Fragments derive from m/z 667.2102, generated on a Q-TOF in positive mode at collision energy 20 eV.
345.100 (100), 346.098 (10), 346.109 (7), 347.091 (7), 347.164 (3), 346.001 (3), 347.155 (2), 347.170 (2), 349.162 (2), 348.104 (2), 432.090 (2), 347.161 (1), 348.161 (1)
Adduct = [2M+Na]+
Formula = C14H18N4O3S
